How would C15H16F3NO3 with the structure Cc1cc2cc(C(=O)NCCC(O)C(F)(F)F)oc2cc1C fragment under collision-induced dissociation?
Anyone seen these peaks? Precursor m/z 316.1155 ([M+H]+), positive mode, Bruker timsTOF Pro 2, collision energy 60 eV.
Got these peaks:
strong (>30%): 91.0546 115.0546 [C9H7+] 117.0703 [C9H9+]
medium (5-30%): 173.0599 [C11H9O2+]
weak (<5%): 102.0465 [C8H6+] 119.0860 [C9H11+]
CCS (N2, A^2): 171.2
